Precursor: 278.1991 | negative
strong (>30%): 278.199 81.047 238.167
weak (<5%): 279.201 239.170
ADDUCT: [M-H]-
FORMULA: C14H25N5O
PRECURSOR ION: C14H24N5O-
SMILES: CCCC(CCC)C(=O)NC(C)c1nnnn1C1CC1
INSTRUMENT: Bruker timsTOF Pro 2
COLLISION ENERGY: 20 eV
CCS: 168.3
